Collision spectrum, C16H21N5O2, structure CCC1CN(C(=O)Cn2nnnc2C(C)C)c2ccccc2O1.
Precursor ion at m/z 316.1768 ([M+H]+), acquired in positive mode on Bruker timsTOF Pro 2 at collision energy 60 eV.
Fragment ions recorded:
# M/Z abundance
77.039 0.601
79.055 0.465
80.050 0.131
93.034 0.132
94.066 0.724
95.049 0.098
104.050 0.175
106.066 1.000
107.050 0.629
109.053 0.172
116.050 0.266
118.065 0.101
120.045 0.481
122.061 0.628
132.045 0.175
133.029 0.100
133.052 0.298
134.060 0.522
146.061 0.189
147.066 0.127
CCS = 178.4
